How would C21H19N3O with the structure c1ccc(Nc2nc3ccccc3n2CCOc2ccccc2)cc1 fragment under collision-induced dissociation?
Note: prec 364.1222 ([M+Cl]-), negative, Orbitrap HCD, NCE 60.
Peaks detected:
Big peaks [> 30 %]:
93.0340 [C6H5O-]
Mid-size peaks [5–30 %]:
208.0872 [C13H10N3-] / 234.1028 [C15H12N3-]
